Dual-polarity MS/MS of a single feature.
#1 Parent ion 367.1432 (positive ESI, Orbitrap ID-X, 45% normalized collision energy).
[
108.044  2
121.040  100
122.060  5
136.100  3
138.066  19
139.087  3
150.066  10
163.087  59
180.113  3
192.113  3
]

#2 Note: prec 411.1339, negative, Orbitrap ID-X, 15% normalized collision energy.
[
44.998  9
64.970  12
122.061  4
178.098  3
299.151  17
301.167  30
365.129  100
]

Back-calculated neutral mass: 366.1359 from 367.1432 as [M+H]+; 366.1357 from 411.1339 as [M+HCOO]-.
Which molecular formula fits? C16H22N4O4S
Major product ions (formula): from the [M+HCOO]- precursor, 365.129 C16H21N4O4S-, 301.167 C16H21N4O2-, 299.151 C16H19N4O2-, 122.061 C7H8NO-, 64.970 HO2S-
Structural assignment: CC(C)Nc1ccc(C(=O)N2CC3(C2)C(C(N)=O)CCS3(=O)=O)cn1
